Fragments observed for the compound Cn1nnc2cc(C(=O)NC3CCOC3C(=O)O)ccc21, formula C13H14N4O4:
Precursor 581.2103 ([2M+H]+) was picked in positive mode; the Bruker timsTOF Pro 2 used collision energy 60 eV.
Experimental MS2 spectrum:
104.0492 9
132.0448 31
160.0516 100 C8H6N3O+
171.0930 8
263.1145 5 C12H15N4O3+
CCS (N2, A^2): 215.2
